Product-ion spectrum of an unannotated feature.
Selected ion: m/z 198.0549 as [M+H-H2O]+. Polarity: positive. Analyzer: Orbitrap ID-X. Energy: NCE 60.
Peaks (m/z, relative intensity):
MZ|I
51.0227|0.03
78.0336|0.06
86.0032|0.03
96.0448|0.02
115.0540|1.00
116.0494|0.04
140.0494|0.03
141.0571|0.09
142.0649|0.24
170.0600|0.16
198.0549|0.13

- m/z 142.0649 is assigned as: C10H8N+
- Observed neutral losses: CO (carbon monoxide) to 170.0600
- Which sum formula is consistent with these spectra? C12H9NO3
- Count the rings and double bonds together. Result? 9
- Which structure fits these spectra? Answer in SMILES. O=C(O)c1ncccc1Oc1ccccc1
